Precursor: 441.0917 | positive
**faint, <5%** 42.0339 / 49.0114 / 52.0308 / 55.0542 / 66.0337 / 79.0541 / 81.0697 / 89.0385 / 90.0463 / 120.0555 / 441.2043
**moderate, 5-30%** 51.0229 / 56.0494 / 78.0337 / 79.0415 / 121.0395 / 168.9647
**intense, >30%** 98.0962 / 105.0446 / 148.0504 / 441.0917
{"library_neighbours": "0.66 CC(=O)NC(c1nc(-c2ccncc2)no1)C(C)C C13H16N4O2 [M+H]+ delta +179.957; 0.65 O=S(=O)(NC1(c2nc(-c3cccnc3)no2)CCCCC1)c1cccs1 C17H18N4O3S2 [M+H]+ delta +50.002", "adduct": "[M+H]+", "formula": "C21H21BrN4O2", "precursor_ion": "C21H22BrN4O2+", "fragments": "148.0504 C7H6N3O+; 98.0962 C6H12N+; 79.0415 C5H5N+", "smiles": "c1cc(-c2noc(C3(NC(=O)Cc4ccccc4Br)CCCCC3)n2)ccn1", "instrument": "Orbitrap ID-X, MSn scans merged into one pseudo-MS2", "collision_energy": "merged NCE 20/40/60"}
